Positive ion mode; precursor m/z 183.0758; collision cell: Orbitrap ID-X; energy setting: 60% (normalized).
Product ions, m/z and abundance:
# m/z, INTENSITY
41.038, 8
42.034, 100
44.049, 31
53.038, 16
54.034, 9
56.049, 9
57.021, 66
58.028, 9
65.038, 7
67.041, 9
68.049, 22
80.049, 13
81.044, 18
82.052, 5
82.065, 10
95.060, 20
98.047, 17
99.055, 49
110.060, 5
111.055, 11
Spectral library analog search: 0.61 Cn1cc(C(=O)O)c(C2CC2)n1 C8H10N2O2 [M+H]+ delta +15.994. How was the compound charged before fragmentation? [M+H]+. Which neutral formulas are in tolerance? C6H12F2N2S (-2.2 ppm), C8H10N2O3 (-3.4 ppm). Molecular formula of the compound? C8H10N2O3. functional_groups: carboxylic acid; pyrazole. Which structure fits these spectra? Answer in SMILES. Cn1cc(OC2(C(=O)O)CC2)cn1.
